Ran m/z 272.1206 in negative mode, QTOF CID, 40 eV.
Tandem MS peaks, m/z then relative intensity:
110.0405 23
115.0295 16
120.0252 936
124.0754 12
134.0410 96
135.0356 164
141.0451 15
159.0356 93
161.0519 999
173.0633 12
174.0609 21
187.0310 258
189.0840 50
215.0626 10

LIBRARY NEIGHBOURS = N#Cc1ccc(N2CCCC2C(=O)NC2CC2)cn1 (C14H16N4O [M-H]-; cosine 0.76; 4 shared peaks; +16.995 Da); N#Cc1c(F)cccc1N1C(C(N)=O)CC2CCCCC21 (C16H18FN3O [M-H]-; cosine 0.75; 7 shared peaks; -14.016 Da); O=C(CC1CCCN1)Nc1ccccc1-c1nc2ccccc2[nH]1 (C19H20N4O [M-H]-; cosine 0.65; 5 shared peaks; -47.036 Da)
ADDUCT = [M-H]-
NEUTRAL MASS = 273.1277
FORMULA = C15H16FN3O
PRECURSOR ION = C15H15FN3O-
FRAGMENTS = 187.0310 C10H4FN2O-; 161.0519 C9H6FN2-; 135.0356 C7H4FN2-; 134.0410 C8H5FN-; 120.0252 C7H3FN-
GROUPS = amide; aniline nitrogen; nitrile; benzene ring; pyrrolidine; aryl fluoride
SMILES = N(C(=O)C1CCCN1c1ccc(F)cc1C#N)C1CC1
